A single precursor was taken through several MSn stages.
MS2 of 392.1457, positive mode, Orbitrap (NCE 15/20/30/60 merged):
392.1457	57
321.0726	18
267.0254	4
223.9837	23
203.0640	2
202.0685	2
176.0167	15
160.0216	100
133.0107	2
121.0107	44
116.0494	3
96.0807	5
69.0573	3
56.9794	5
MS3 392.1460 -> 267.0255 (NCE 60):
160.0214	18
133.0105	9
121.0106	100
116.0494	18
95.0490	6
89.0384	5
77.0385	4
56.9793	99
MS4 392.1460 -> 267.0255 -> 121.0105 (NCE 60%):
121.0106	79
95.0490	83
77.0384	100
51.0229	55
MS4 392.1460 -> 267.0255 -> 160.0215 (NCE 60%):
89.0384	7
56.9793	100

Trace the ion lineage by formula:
C19H26N3O2S2+ -(C8H15N)-> C11H11N2O2S2+ -(C2H5NO2S)-> C9H6NS+
Adduct	[M+H]+
Formula	C19H25N3O2S2
Smiles	O=S(=O)(c1cnc(-c2ccccc2)s1)N1CCCC(N2CCCC2)CC1
